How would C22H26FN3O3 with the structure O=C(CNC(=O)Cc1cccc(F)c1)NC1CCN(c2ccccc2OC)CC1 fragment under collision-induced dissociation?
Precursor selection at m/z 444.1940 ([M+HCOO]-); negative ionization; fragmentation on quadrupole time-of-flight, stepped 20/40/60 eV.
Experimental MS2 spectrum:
#m/z  I(rel)  Ion
109.046  5  C7H6F-
135.026  3  C8H4FO-
262.156  33  C14H20N3O2-
288.135  30  C15H18N3O3-
398.188  100  C22H25FN3O3-
